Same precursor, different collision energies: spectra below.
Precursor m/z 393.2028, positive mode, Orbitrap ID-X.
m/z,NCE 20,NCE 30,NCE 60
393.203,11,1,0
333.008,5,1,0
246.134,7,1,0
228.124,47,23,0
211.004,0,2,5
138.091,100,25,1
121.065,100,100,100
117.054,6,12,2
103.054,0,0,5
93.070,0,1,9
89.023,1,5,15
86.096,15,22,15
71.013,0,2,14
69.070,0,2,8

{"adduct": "[M+H]+", "fragments": "228.124 C11H18NO4+; 138.091 C8H12NO+; 121.065 C8H9O+; 117.054 C5H9O3+; 89.023 C3H5O3+; 86.096 C5H12N+; 71.013 C3H3O2+", "formula": "C20H28N2O6", "smiles": "CCOC(=O)C1OC1C(=O)NC(CC(C)C)C(=O)NCCc1ccc(O)cc1", "name": "JPM-OEt"}
